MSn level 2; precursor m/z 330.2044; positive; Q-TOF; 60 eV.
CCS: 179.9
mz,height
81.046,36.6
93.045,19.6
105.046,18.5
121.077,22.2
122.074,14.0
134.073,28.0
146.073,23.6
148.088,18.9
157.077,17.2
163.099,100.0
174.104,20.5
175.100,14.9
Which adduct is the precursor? [M+H]+. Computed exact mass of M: 329.1964. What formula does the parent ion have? C16H24N7O+. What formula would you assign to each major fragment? 163.099 C8H11N4+; 146.073 C8H8N3+; 134.073 C7H8N3+; 121.077 C7H9N2+; 81.046 C4H5N2+. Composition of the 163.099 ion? C8H11N4+. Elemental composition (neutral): C16H23N7O. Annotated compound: N,4,5-trimethyl-6-[(3R)-3-{[(1H-pyrazol-3-yl)methyl]amino}pyrrolidin-1-yl]pyrimidine-2-carboxamide. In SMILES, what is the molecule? CNC(=O)c1nc(C)c(C)c(N2CCC(NCc3cc[nH]n3)C2)n1.
